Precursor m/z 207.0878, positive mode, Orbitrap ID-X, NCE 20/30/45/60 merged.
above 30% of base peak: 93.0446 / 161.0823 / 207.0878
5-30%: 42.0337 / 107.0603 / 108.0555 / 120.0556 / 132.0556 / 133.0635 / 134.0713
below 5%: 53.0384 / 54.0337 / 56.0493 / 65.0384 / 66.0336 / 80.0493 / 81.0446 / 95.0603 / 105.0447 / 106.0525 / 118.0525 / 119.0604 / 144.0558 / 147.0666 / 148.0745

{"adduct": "[M+H]+", "formula": "C9H10N4O2", "smiles": "c1(-c2cnn(C)c2)ccn(CC(=O)O)n1"}
